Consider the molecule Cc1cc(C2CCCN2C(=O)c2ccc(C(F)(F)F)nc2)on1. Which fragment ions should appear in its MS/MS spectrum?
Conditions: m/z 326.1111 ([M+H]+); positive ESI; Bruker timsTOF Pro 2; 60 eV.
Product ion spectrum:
75.0042|2
93.0578|2
96.0246|15
101.0197|2
126.0153|17
127.0227|7
128.0308|5
146.0215|100
156.0260|2
174.0165|17
Ion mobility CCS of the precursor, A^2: 167.0
